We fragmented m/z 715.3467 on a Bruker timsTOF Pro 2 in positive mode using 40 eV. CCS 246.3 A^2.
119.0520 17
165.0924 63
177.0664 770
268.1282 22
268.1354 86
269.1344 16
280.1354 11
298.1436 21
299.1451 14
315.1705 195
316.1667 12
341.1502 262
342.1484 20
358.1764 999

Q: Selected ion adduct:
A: [2M+H]+
Q: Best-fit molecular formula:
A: C19H23N3O4
Q: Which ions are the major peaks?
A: 358.1764 C19H24N3O4+; 341.1502 C19H21N2O4+; 315.1705 C18H23N2O3+; 268.1354 C17H18NO2+; 177.0664 C9H9N2O2+
Q: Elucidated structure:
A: COc1ccc(CCNC(=O)c2ccc(CNC(N)=O)cc2)cc1OC
